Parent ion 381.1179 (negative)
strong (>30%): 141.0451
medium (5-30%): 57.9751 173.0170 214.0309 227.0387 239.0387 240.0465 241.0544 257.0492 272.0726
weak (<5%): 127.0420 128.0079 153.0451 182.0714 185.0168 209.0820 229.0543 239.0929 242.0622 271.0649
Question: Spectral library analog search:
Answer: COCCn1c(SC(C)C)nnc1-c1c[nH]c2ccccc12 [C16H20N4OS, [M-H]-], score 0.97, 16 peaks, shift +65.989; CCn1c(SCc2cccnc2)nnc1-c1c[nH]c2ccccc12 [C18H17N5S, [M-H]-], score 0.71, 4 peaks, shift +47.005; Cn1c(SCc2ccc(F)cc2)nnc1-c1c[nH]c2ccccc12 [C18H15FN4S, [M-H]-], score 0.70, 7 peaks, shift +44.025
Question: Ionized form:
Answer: [M-H]-
Question: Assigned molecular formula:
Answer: C20H19FN4OS
Question: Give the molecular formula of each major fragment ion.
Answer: 272.0726 C13H12N4OS-; 257.0492 C12H9N4OS-; 241.0544 C12H9N4S-; 239.0387 C12H7N4S-; 227.0387 C11H7N4S-
Question: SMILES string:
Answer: COCCn1c(SCc2ccccc2F)nnc1-c1c[nH]c2ccccc12
Question: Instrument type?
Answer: Orbitrap ID-X
Question: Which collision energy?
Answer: NCE 60
